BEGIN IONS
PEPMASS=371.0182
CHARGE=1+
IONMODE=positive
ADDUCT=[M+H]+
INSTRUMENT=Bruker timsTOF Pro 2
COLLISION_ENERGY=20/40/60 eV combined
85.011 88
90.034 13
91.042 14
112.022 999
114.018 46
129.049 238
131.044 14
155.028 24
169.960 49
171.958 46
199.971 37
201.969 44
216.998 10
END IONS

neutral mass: 370.0099
precursor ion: C13H16BrN4O2S+
fragments: 169.960 C6H5BrN+; 129.049 C5H9N2S+; 112.022 C5H6NS+
formula: C13H15BrN4O2S
rdbe: 8
groups: methoxy, urea, pyridine, thiazole, aryl bromide
smiles: COc1ncc(Br)cc1CNC(=O)NC(C)c1cscn1
name: 1-[(5-bromo-2-methoxypyridin-3-yl)methyl]-3-[1-(1,3-thiazol-4-yl)ethyl]urea
